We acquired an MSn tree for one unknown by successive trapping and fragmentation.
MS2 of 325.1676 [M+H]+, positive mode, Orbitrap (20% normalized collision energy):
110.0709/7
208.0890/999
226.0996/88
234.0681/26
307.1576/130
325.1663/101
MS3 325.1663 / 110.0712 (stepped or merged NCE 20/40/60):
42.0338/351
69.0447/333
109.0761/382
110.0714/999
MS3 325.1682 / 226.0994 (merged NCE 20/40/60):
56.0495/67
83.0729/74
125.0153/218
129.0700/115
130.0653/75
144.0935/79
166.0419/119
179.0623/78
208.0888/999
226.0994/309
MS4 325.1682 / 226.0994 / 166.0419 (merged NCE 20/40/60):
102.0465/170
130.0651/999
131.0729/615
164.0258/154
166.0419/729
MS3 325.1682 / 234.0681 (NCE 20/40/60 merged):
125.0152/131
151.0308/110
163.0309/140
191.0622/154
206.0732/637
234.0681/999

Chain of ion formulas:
C17H26ClN2O2+, minus C5H9NO gives C12H17ClNO+, minus C3H8O gives C9H9ClN+
C17H26ClN2O2+, minus C4H13NO gives C13H13ClNO+
Composition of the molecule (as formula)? C17H25ClN2O2
Canonical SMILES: CC(C)CNC(=O)N1CCC(C(O)c2ccc(Cl)cc2)CC1
